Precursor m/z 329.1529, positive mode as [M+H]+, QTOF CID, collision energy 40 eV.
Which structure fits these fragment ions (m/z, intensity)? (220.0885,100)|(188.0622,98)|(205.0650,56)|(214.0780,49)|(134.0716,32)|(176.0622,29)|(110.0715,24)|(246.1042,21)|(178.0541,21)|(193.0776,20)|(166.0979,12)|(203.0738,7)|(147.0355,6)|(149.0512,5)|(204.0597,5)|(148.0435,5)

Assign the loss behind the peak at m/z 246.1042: C3H5N3. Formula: C16H17FN6O. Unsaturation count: 11. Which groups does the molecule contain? methoxy, aniline nitrogen, benzene ring, pyrrolidine, pyrimidine, aryl fluoride. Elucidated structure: COC1CC(c2nncn2C)N(c2ncnc3ccc(F)cc23)C1.
